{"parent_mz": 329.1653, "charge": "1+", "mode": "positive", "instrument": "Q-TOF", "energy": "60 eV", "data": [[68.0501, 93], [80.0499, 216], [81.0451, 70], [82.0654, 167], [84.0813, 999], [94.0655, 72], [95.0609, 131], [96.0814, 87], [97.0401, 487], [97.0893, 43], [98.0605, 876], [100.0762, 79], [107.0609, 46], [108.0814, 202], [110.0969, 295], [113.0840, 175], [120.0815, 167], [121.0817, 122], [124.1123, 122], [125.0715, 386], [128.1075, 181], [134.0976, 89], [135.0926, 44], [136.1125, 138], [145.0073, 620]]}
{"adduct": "[M+H]+", "formula": "C14H24N4O3S", "smiles": "C1CCN(CC2CC(OC)CN2S(=O)(=O)c2ccnn2C)C1", "name": "5-{[(2S,4S)-4-methoxy-2-[(pyrrolidin-1-yl)methyl]pyrrolidin-1-yl]sulfonyl}-1-methyl-1H-pyrazole"}
